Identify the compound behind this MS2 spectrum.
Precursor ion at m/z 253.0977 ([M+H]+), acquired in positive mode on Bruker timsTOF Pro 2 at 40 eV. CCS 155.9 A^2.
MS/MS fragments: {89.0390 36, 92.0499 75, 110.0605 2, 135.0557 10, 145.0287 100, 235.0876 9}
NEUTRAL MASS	252.0899
PRECURSOR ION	C15H13N2O2+
FORMULA	C15H12N2O2
RDBE	11
SMILES	c1(C)ccc(NC(=O)c2cc3ccccc3o2)nc1
